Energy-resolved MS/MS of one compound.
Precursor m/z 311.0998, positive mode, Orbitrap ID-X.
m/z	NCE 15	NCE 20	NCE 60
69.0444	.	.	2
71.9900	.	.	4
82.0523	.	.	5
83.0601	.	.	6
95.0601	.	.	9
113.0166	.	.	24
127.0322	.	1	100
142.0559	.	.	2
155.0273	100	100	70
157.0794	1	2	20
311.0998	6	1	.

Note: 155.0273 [C6H7N2OS+] is the top peak at low CE, replaced by 127.0322 [C5H7N2S+] once the energy is high.
What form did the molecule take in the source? [M+H]+
Write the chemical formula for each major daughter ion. 157.0794 C7H13N2S+; 155.0273 C6H7N2OS+; 127.0322 C5H7N2S+; 113.0166 C4H5N2S+
Molecular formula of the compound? C13H18N4OS2
Output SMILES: Cn1ccnc1SCC(=O)Nc1nc(C(C)(C)C)cs1
